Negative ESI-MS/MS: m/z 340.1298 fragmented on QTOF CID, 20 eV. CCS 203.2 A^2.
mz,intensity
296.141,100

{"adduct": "[M-H]-", "neutral_mass": "341.1376", "formula": "C18H19N3O4", "fragments": "296.141 C17H18N3O2-", "name": "5-(3,5-dimethyl-1-propyl-1H-pyrazole-4-amido)-1-benzofuran-2-carboxylic acid", "smiles": "CCCn1nc(C)c(C(=O)Nc2ccc3oc(C(=O)O)cc3c2)c1C"}
